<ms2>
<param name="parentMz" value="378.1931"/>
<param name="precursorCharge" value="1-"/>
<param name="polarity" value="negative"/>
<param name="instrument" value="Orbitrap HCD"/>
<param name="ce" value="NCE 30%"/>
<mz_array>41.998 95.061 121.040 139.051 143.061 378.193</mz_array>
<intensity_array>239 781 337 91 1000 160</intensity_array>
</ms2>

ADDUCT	[M-H]-
FORMULA	C21H25N5O2
FRAGMENTS	143.061 C9H7N2-, 121.040 C6H5N2O-, 95.061 C5H7N2-, 41.998 CNO-
DIAGNOSTIC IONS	41.998 = cyanate
GROUPS	amide; alcohol; benzene ring; imidazole; pyrazole
SMILES	Cc1cc(CC(=O)NC2CC(Cn3ccnc3-c3ccccc3)CC2O)n[nH]1
